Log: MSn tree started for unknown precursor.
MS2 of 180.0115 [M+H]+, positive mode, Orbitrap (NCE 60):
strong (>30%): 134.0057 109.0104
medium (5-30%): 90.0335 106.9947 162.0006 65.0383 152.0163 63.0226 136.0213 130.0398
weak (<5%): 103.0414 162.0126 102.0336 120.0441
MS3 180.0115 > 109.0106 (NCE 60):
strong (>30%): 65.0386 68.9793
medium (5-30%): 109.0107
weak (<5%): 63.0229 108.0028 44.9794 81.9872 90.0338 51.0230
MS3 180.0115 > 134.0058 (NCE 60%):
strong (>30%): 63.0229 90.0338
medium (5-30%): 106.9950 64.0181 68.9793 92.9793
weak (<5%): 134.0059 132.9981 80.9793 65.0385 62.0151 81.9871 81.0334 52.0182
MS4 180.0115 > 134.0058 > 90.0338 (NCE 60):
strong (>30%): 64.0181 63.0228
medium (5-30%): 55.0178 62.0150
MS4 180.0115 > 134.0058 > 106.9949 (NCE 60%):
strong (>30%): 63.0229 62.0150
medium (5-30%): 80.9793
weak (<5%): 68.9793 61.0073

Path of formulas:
C8H6NO2S+ -(CH2O2)-> C7H4NS+ -(CS)-> C6H4N+
C8H6NO2S+ -(CH2O2)-> C7H4NS+ -(CHN)-> C6H3S+
Best-fit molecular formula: C8H5NO2S
Structure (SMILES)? O=C(O)c1cccc2cnsc12
Compound: Benzo[d]isothiazole-7-carboxylic acid
